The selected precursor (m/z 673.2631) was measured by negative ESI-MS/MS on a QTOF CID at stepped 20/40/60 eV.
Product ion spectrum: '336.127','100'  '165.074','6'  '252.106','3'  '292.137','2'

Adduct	[2M-H]-
Formula	C17H23NO4S
Fragments	336.127 C17H22NO4S-, 252.106 C13H18NO2S-, 165.074 C10H13S-
Smiles	O=C(O)CC1CN(C(=O)C2(c3cccs3)CCCCC2)CCO1
